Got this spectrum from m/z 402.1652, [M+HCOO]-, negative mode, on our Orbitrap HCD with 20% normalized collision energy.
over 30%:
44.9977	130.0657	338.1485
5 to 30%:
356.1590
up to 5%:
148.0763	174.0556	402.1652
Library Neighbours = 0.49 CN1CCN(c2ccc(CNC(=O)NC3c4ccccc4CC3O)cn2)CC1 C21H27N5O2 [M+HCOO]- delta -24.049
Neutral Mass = 357.1664
Formula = C17H22F3N3O2
Fragments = 356.1590 C17H21F3N3O2-; 338.1485 C17H19F3N3O-; 148.0763 C9H10NO-; 130.0657 C9H8N-
Groups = alcohol; tertiary amine; urea; benzene ring; pyrrolidine; trifluoromethyl
Smiles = O=C(NCC1CCN(CC(F)(F)F)C1)NC1c2ccccc2CC1O
